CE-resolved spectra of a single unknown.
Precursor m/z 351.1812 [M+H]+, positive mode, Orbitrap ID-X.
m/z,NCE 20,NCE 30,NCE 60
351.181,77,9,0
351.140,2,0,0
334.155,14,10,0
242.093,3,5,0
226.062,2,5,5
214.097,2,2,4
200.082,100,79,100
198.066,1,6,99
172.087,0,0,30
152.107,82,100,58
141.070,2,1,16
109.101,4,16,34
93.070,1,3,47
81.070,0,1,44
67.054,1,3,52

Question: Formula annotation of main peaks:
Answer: 334.155 C20H20N3O2+, 200.082 C11H10N3O+, 198.066 C11H8N3O+, 172.087 C10H10N3+, 152.107 C9H14NO+, 109.101 C8H13+, 93.070 C7H9+, 81.070 C6H9+
Question: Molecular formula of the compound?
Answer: C20H22N4O2
Question: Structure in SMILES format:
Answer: O=C(CC1CC2CCC(C1)N2)Nc1ccc2nc(-c3ccco3)[nH]c2c1
